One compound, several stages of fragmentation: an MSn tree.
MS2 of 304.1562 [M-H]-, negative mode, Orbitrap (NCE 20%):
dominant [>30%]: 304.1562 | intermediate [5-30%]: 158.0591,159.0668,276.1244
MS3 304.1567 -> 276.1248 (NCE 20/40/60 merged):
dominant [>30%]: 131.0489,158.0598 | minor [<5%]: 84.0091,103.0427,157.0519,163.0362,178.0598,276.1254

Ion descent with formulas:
C18H18N5- -(C2H4)-> C16H14N5-
1. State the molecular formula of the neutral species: C18H19N5
2. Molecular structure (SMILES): c1nc(C2CCC2)ccc1CNc1cccc(-c2ncn[nH]2)c1
